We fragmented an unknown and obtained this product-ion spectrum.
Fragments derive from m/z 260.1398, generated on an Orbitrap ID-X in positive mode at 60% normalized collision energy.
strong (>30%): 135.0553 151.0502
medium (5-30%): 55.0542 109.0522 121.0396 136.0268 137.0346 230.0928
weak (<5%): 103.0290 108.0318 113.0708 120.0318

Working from [M+H]+: M = 260.1398 - 1.0073 = 259.1325 Da.
Only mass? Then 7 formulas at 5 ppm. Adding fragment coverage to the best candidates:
C7H17N9S -0.9 ppm, 7%
C14H17N3O2 +1.7 ppm, 100%
C9H20F3N3S -1.9 ppm, 7%
C11H18FN3O3 -2.7 ppm, 10%
In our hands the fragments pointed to C14H17N3O2: +1.7 ppm, RDBE 8.
Annotated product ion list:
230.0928 C12H12N3O2+, loss of C2H6
135.0553 C7H7N2O+, loss of C7H11NO
121.0396 C6H5N2O+, loss of C8H13NO
109.0522 C6H7NO+, loss of C8H11N2O
55.0542 C4H7+, loss of C10H11N3O2
These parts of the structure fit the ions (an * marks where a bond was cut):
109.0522 *c1ccnc(OC)c1
Answer: C14H17N3O2, COc1cc(-c2noc(C(C)(C)C3CC3)n2)ccn1
